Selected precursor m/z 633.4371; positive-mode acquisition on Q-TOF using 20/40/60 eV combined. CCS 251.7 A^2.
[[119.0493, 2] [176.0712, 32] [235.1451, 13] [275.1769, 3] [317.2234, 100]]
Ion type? [2M+H]+. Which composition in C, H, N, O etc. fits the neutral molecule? C19H28N2O2. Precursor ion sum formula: C38H57N4O4+. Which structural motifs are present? amide; benzene ring. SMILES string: CC(=O)NCc1cccc(C(=O)N(C(C)C)C2CC(C)(C)C2)c1.
